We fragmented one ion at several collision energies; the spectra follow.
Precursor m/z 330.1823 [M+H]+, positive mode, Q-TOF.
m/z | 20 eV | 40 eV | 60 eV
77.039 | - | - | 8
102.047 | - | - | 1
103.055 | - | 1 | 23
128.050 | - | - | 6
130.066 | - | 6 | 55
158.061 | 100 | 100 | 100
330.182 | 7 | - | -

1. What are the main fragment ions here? 158.061 C10H8NO+; 130.066 C9H8N+
2. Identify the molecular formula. C18H23N3O3
3. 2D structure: CC(CC(=O)O)N1CCN(C(=O)c2cn(C)c3ccccc23)CC1
